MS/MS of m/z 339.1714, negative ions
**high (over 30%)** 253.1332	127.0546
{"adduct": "[M-H]-", "neutral_mass": "340.1787", "formula": "C20H24N2O3", "smiles": "C1(NC(=O)c2ccc3ccccc3c2)CCCN(C(=O)C(C)(C)O)C1", "instrument": "Bruker timsTOF Pro 2", "collision_energy": "40 eV", "ccs": "208.0"}
